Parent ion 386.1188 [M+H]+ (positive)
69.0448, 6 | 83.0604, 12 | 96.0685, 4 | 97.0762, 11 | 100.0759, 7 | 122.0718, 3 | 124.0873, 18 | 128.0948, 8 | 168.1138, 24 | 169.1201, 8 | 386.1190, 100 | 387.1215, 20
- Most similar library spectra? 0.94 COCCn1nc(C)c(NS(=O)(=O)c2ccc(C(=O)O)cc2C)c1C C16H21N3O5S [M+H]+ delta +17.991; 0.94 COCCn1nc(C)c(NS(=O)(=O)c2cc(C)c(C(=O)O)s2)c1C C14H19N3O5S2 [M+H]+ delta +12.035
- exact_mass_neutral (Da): 385.1108
- Which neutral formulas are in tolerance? C11H23F4N3O3S2 (-0.4 ppm), C16H20FN3O5S (+2.0 ppm), C19H19F4NOS (-2.1 ppm), C18H22F2NO2PS (+9.9 ppm); 134 CHNOPSFCl formulas within 10 ppm
- Formula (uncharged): C16H20FN3O5S
- Product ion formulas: 124.0873 C6H10N3+, 97.0762 C5H9N2+, 96.0685 C5H8N2+
- Identify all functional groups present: carboxylic acid, methoxy, sulfonamide, benzene ring, pyrazole, aryl fluoride
- SMILES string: c1(C)nn(CCOC)c(C)c1NS(=O)(=O)c1cc(F)c(C)c(C(=O)O)c1
- Instrument: Bruker timsTOF Pro 2
- Energy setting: 20/40/60 eV combined
- Collision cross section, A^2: 183.3
